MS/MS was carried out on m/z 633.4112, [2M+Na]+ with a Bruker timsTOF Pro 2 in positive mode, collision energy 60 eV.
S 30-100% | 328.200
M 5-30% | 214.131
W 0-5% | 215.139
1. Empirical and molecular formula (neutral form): C17H27N3O2
2. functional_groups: amide, alcohol, piperidine, pyrimidine
3. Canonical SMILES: O=C(CC(O)C(C)C)N1CCC(c2nc(C)cc(C)n2)CC1
4. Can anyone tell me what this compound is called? 1-[4-(4,6-dimethylpyrimidin-2-yl)piperidin-1-yl]-3-hydroxy-4-methylpentan-1-one
